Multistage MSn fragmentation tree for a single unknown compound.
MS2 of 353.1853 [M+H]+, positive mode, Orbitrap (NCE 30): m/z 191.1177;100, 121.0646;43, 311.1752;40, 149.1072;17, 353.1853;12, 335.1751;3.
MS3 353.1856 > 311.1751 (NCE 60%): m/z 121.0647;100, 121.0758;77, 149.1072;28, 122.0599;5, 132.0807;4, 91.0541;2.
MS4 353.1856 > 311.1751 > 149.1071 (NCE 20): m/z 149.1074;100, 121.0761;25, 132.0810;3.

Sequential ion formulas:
C21H25N2O3+ -(C2H2O)-> C19H23N2O2+ -(C10H10O2)-> C9H13N2+
Formula: C21H24N2O3
Smiles: COc1ccc(CCC(=O)Nc2ccc3c(c2)N(C(C)=O)CCC3)cc1
